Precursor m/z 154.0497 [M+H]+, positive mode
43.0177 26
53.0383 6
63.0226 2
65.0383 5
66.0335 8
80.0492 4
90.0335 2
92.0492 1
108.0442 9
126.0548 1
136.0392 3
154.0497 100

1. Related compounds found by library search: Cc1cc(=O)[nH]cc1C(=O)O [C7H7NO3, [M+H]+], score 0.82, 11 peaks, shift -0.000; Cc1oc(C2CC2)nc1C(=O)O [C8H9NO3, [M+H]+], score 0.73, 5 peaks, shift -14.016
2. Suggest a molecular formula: C7H7NO3
3. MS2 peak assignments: 108.0442 C6H6NO+; 80.0492 C5H6N+; 66.0335 C4H4N+
4. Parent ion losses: CH2O2 (formic acid (or H2O + CO)) to 108.0442
5. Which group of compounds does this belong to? Organoheterocyclic compounds / Pyridines and derivatives
6. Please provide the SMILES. Cc1cc(C(=O)O)cc(=O)[nH]1
7. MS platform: Orbitrap ID-X
8. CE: stepped or merged NCE 15/20/45/60
